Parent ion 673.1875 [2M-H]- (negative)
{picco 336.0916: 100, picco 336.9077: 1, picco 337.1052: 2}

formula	C16H19NO5S
instrument	Bruker timsTOF Pro 2
collision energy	20 eV
ccs	239.0
